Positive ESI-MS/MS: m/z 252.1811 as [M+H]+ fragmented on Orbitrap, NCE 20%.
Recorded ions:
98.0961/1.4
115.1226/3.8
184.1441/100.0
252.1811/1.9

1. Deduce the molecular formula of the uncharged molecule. C12H21N5O
2. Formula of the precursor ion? C12H22N5O+
3. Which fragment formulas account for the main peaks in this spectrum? 184.1441 C9H18N3O+; 115.1226 C6H15N2+
4. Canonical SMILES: CCN1CCN(C(=O)NCCn2ccnc2)CC1
